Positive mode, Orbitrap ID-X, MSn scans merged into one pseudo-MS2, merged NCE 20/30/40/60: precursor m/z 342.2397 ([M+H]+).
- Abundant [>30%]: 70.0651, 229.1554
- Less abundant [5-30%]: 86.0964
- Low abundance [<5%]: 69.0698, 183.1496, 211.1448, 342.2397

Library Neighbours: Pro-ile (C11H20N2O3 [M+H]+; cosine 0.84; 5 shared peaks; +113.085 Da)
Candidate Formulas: C18H27N7 (-1.1 ppm), C20H30F3N (-1.8 ppm), C17H31N3O4 (+2.8 ppm), C15H33F2N3OS (+3.5 ppm); 7 CHNOPSFCl formulas within 5 ppm
Formula: C17H31N3O4
Fragments: 229.1554 C11H21N2O3+, 211.1448 C11H19N2O2+, 183.1496 C10H19N2O+, 86.0964 C5H12N+, 70.0651 C4H8N+
Np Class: Amino acids and Peptides / Small peptides / Dipeptides
Groups: carboxylic acid, amide, primary amine, pyrrolidine
Name: diprotin A
Smiles: CCC(C)C(N)C(=O)N1CCCC1C(=O)NC(C(=O)O)C(C)CC
